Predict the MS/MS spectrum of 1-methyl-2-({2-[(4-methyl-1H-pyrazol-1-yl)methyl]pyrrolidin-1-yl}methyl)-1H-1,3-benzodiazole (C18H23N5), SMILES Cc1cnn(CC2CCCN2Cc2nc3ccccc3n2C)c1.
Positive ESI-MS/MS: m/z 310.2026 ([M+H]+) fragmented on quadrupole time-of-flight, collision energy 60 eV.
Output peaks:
<pre>
68.0500 <2> (C4H6N+)
69.0700 <4> (C5H9+)
77.0386 <8> (C6H5+)
79.0542 <3> (C6H7+)
80.0495 <4> (C5H6N+)
81.0575 <6> (C5H7N+)
84.0809 <4> (C5H10N+)
91.0542 <2>
92.0495 <3> (C6H6N+)
94.0653 <5> (C6H8N+)
95.0600 <2> (C5H7N2+)
96.0810 <100> (C6H10N+)
103.0419 <3> (C7H5N+)
104.0499 <3> (C7H6N+)
117.0579 <2> (C8H7N+)
118.0654 <4> (C8H8N+)
128.0499 <5> (C9H6N+)
129.0472 <3>
130.0525 <2> (C8H6N2+)
145.0766 <37> (C9H9N2+)
</pre>
Ion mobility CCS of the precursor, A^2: 173.4
